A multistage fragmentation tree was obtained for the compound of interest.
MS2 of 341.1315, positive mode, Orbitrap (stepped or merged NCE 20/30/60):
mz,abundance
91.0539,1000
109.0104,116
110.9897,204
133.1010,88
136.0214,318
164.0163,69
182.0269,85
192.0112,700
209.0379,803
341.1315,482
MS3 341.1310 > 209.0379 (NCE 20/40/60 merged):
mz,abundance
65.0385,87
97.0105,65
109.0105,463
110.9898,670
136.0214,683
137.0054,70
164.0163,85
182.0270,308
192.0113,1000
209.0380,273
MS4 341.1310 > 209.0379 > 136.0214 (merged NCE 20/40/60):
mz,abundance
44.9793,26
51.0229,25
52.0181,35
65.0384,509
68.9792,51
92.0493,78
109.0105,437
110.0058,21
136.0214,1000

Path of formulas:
C19H21N2O2S+ -(C10H12)-> C9H9N2O2S+ -(C2H3NO2)-> C7H6NS+
Adduct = [M+H]+
Formula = C19H20N2O2S
Smiles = CC(CCc1ccccc1)NC(=O)Cc1cc(-c2cccs2)on1
